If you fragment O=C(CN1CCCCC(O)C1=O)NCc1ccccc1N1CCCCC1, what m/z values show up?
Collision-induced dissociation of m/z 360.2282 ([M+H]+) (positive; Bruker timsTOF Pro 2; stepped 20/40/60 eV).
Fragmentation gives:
strong (>30%): 360.2288 174.1287
medium (5-30%): 146.0973 118.0659 170.0822 114.0921 142.0870 162.1284
weak (<5%): 131.0737 91.0551
CCS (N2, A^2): 183.6
